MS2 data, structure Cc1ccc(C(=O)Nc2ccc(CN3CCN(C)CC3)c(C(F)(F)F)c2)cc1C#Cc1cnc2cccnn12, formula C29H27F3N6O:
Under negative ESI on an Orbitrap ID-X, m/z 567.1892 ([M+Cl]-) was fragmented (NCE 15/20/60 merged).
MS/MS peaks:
	160.020 8
	180.026 11
	200.032 19
	231.079 100
	234.067 12
	263.069 19 "C15H10F3O-"
	432.120 40
	531.211 89 "C29H26F3N6O-"
